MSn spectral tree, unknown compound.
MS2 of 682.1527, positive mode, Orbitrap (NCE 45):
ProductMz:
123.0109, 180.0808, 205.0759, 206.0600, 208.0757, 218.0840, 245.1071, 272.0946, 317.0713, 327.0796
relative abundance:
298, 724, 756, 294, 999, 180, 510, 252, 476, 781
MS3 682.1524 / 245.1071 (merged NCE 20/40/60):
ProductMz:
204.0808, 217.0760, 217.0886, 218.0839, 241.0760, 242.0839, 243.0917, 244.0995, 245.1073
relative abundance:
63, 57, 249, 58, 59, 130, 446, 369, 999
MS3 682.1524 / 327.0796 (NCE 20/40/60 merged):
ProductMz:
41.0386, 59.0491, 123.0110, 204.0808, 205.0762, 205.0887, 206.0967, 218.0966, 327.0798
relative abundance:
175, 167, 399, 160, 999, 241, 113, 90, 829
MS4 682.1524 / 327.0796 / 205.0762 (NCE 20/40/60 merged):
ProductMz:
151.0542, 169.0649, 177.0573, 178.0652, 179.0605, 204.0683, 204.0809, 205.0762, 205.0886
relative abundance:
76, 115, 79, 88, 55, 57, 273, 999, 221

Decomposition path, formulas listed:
C32H32N3O10S2+, minus C15H17NO7S gives C17H15N2O3S+
{"adduct": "[M]+", "formula": "C32H32N3O10S2+", "smiles": "Cc1ccc(S(=O)(=O)N(CCCC(=O)ON2C(=O)CCC2=O)C(=O)c2c3ccccc3[n+](CCCS(=O)(=O)O)c3ccccc23)cc1"}
